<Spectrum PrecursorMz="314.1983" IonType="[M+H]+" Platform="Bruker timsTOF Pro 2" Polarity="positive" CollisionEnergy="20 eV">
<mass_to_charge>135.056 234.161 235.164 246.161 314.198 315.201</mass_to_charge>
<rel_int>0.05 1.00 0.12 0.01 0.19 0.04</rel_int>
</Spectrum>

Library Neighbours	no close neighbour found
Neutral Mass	313.1903
Candidate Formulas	C17H23N5O (+2.4 ppm), C15H28N3O2P (-2.8 ppm), C9H27N7O3S (+4.5 ppm), C12H23F4N5 (+6.6 ppm), C16H27NO5 (+6.7 ppm); 16 CHNOPSFCl formulas within 10 ppm
Formula	C17H23N5O
Smiles	N(C)(Cc1ncc[nH]1)c1ccc(C(=O)N2CCC(C)CC2)cn1
Name	N-[(1H-imidazol-2-yl)methyl]-N-methyl-5-(4-methylpiperidine-1-carbonyl)pyridin-2-amine
